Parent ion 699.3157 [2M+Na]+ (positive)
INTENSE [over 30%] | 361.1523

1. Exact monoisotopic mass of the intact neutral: 338.1630
2. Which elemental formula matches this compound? C20H22N2O3
3. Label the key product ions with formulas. 361.1523 C20H22N2NaO3+
4. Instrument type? Bruker timsTOF Pro 2
5. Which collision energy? 20/40/60 eV combined
6. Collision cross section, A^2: 267.8
